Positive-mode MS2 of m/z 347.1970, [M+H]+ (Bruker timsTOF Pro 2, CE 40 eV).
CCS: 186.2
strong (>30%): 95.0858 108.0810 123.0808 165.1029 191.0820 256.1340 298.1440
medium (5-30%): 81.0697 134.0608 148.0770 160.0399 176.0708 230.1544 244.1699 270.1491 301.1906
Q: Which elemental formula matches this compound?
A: C19H26N2O4
Q: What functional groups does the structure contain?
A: carboxylic acid; amide; benzene ring
Q: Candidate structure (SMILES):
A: CNC(=O)c1ccc(C)c(NC(=O)CC2(CC(=O)O)CCCCC2)c1
